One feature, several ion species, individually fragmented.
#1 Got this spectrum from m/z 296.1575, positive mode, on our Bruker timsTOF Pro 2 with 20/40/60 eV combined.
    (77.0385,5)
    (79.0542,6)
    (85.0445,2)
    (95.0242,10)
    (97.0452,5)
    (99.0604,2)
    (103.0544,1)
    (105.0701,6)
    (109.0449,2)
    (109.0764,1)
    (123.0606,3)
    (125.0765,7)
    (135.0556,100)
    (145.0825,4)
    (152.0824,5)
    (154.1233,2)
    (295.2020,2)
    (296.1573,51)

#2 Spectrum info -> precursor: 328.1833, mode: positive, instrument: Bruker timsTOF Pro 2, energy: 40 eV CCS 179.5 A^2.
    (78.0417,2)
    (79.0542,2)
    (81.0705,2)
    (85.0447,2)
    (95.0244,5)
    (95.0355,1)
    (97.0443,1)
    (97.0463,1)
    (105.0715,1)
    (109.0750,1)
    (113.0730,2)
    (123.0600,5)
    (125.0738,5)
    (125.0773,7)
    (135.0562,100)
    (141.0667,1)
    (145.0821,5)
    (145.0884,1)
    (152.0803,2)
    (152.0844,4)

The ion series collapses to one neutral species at 327.1764 from 296.1575 as [M+H-CH3OH]+, 327.1760 from 328.1833 as [M+H]+.
Q: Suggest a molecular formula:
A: C16H23F2N3O2
Q: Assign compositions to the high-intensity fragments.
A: from the [M+H]+ precursor, 145.0821 C8H11F2+, 123.0600 C8H8F+, 95.0244 C4H3N2O+
Q: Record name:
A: 1-cyclopropyl-N-{[4-(difluoromethyl)-1-methoxycyclohexyl]methyl}-1H-pyrazole-4-carboxamide
Q: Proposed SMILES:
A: COC1(CNC(=O)c2cnn(C3CC3)c2)CCC(C(F)F)CC1
